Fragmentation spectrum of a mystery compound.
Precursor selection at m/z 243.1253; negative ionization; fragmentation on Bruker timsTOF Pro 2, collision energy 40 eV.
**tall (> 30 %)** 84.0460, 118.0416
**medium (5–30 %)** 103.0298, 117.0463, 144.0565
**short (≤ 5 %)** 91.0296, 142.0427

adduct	[M-H]-
precursor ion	C13H15N4O-
fragments	144.0565 C8H6N3-; 118.0416 C6H4N3-; 117.0463 C7H5N2-; 103.0298 C6H3N2-; 84.0460 C4H6NO-
formula	C13H16N4O
smiles	CC(CN1CCCC1=O)Nc1ccc(C#N)nc1
name	5-{[1-(2-oxopyrrolidin-1-yl)propan-2-yl]amino}pyridine-2-carbonitrile
